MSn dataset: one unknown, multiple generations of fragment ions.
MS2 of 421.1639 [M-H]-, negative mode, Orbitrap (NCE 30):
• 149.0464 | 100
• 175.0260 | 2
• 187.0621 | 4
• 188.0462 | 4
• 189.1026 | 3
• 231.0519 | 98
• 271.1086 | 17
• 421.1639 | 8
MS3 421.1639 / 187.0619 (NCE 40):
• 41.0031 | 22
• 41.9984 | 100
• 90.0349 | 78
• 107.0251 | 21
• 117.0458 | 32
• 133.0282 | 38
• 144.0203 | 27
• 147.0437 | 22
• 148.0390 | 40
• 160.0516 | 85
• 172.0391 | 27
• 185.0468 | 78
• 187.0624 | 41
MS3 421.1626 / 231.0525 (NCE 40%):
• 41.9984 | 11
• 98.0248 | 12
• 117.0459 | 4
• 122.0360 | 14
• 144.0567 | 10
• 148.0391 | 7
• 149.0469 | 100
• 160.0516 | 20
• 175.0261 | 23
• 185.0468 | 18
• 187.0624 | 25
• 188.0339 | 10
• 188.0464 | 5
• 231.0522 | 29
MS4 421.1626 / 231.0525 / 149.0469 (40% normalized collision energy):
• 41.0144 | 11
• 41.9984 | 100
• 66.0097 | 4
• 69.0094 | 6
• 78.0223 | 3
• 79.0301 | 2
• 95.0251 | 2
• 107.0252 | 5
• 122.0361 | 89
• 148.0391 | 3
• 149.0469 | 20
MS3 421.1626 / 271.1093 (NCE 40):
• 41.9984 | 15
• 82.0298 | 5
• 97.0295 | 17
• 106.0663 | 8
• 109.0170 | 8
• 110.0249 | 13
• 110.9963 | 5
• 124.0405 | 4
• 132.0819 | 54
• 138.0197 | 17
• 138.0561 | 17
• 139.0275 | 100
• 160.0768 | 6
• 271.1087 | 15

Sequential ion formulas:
C21H21N6O4-, minus C12H14N2O3 gives C9H7N4O-
C21H21N6O4-, minus C11H14N2O gives C10H7N4O3-, minus C4H2O2 gives C6H5N4O-
C21H21N6O4-, minus C6H6N4O gives C15H15N2O3-
Assigned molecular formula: C21H22N6O4
Write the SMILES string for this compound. Cc1ccc(N2CCN(C(=O)CCC(=O)Nc3ccc4[nH]c(=O)[nH]c4n3)CC2=O)cc1
